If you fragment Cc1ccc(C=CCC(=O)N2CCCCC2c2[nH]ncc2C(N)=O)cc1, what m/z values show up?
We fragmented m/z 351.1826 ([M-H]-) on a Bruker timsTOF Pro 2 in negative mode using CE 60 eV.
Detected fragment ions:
67.031 2 C3H3N2-
93.047 4 C5H5N2-
110.037 91 C4H4N3O-
120.021 6 C5H2N3O-
121.029 4
134.035 2 C6H4N3O-
148.089 4 C8H10N3-
150.103 35 C8H12N3-
191.093 6 C9H11N4O-
193.109 100 C9H13N4O-
Ion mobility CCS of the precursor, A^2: 192.3
